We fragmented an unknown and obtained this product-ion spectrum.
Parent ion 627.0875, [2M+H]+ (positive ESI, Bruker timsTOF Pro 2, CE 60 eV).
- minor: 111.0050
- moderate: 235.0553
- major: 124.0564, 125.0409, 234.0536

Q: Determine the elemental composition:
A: C11H11F4NO3S
Q: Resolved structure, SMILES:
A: CS(=O)(=O)Cc1ccc(NC(=O)CC(F)(F)F)cc1F
